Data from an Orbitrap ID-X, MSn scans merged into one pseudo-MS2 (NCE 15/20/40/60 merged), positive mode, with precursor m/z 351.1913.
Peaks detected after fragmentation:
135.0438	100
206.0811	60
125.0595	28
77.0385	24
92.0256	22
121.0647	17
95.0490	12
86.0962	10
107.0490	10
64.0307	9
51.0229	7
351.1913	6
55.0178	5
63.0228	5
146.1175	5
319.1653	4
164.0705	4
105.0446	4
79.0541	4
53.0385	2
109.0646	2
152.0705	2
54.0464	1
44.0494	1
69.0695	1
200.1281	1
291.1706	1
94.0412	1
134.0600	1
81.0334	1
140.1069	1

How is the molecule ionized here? [M+H]+
Molecule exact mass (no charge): 350.1842
Do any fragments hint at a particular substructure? 135.0438 = methylenedioxybenzyl or methoxybenzoyl, 86.0962 = leucine/isoleucine immonium, 77.0385 = phenyl
What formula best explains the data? C18H26N2O5
How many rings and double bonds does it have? 7
Structure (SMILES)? COC(=O)C(CC(C)C)NC(=O)CCNC(=O)c1cccc(OC)c1
